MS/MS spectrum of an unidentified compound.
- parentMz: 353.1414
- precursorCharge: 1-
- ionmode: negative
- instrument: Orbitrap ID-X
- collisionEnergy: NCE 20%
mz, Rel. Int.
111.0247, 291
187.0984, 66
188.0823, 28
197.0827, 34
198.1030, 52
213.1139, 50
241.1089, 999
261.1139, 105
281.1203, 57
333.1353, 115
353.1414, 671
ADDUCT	[M-H]-
FORMULA	C19H19FN4O2
SMILES	N(C(=O)C(C)Oc1ccccc1F)c1ccccc1-c1n[nH]c(CC)n1
